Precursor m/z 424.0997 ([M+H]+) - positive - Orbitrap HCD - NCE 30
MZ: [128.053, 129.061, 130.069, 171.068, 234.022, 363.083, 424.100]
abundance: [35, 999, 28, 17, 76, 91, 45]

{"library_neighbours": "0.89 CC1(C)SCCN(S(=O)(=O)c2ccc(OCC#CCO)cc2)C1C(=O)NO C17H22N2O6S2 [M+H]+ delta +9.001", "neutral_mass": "423.0923", "formula": "C18H21N3O5S2", "smiles": "CC1(C)SCCN(S(=O)(=O)c2ccc(Oc3ccncc3)cc2)C1C(=O)NO", "name": "Prinomastat"}
